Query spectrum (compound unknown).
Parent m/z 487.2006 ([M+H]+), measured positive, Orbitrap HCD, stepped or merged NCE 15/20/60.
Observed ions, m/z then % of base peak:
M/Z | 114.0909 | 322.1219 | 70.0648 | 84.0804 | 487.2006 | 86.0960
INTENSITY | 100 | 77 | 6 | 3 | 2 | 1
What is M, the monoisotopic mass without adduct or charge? 486.1937. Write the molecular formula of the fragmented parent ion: C24H31N4O5S+. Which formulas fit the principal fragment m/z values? 322.1219 C15H20N3O3S+, 114.0909 C6H12NO+, 70.0648 C4H8N+. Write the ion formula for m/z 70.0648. C4H8N+. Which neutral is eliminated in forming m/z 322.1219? C9H11NO2. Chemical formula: C24H30N4O5S. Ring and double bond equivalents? 12. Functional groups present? ester; amide; tertiary amine; thioether; benzene ring; morpholine; pyrimidine. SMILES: CCOC(=O)c1ccccc1NC(=O)CSc1nc(=O)n(CCN2CCOCC2)c2c1CCC2.
